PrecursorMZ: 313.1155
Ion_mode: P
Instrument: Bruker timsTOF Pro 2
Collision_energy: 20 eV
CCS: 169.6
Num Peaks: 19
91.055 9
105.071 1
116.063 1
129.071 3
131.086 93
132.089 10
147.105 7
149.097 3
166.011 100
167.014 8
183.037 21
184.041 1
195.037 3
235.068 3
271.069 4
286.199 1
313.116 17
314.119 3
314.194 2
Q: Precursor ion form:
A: [M+H]+
Q: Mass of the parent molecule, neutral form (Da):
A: 312.1074
Q: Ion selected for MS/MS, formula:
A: C18H15F2N2O+
Q: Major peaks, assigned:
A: 183.037 C8H5F2N2O+, 166.011 C8H2F2NO+, 131.086 C10H11+
Q: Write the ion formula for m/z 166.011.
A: C8H2F2NO+
Q: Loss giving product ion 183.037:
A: C10H10
Q: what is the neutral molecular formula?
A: C18H14F2N2O
Q: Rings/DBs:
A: 12
Q: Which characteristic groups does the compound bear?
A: amide; nitrile; benzene ring; aryl fluoride
Q: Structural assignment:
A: c1ccccc1CC1(NC(=O)c2c(F)cc(C#N)cc2F)CC1
Q: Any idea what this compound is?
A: N-(1-benzylcyclopropyl)-4-cyano-2,6-difluorobenzamide
